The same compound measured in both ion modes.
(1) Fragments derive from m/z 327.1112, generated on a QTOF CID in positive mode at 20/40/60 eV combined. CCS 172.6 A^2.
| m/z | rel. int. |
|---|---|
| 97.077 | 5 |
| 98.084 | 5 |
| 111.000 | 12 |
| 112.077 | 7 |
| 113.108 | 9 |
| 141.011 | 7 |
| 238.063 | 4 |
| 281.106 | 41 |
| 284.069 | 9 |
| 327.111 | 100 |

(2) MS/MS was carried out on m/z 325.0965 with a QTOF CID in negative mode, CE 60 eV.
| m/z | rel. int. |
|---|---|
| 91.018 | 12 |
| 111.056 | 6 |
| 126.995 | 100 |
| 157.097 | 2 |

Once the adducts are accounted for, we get 326.1039 from 327.1112 as [M+H]+; 326.1038 from 325.0965 as [M-H]-.
1. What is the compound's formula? C15H19ClN2O4
2. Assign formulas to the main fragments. from the [M+H]+ precursor, 284.069 C13H15ClNO4+, 281.106 C14H18ClN2O2+, 141.011 C7H6ClO+, 113.108 C6H13N2+, 111.000 C6H4Cl+
3. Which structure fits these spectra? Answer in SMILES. C1CN(C(=O)COc2ccc(Cl)cc2)CCN1C(C)C(=O)O
